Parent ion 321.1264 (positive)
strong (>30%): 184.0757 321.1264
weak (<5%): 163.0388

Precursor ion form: [M+H]+
Formula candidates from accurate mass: C14H22FO5P (+0.7 ppm), C16H20N2O3S (-1.1 ppm), C11H23F3N2OS2 (-4.0 ppm); 30 CHNOPSFCl formulas within 5 ppm
Which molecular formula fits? C16H20N2O3S
Q: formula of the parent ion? C16H21N2O3S+
Formula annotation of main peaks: 184.0757 C12H10NO+
Give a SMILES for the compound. CCCS(=O)(=O)N(C)Cc1cccnc1Oc1ccccc1
Which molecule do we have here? N-METHYL-N-[(2-PHENOXYPYRIDIN-3-YL)METHYL]PROPANE-1-SULFONAMIDE
Instrument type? Orbitrap ID-X
Collision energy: 20% (normalized)
